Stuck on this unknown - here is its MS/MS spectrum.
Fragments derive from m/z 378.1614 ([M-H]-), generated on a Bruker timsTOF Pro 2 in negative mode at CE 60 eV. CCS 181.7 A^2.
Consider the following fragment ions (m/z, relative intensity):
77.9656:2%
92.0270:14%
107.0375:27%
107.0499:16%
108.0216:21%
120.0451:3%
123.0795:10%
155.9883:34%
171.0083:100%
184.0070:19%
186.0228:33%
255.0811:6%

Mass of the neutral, [M-H]- basis: 378.1614 + 1.0073 = 379.1687 Da
Of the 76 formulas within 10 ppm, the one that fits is C17H25N5O3S (+2.3 ppm, RDBE 8).
Key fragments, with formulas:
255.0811 C11H15N2O3S-, loss of C6H9N3
186.0228 C7H8NO3S-, loss of C10H16N4
184.0070 C7H6NO3S-, loss of C10H18N4
107.0499 C7H7O-, loss of C10H17N5O2S
107.0375 C4H3N4-, loss of C13H21NO3S
92.0270 C4H2N3-, loss of C13H22N2O3S
Fragment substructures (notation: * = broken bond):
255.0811 *N1CCN(S(=O)(=O)c2ccc(OC)cc2)CC1
186.0228 *N(*)S(=O)(=O)c1ccc(OC)cc1
184.0070 *N(*)S(=O)(=O)c1ccc(OC)cc1
107.0499 *c1ccc(OC)cc1
What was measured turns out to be COc1ccc(S(=O)(=O)N2CCN(Cc3n[nH]c(C(C)C)n3)CC2)cc1, i.e. C17H25N5O3S.
